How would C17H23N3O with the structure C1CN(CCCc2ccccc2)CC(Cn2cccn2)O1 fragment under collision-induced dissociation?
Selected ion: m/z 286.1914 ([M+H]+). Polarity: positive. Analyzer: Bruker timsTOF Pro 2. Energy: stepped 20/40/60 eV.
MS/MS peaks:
69.045 2
70.065 2
72.081 5
80.050 4
81.045 6
91.055 27
107.061 24
114.092 10
125.072 30
162.129 2
218.155 11
286.192 100
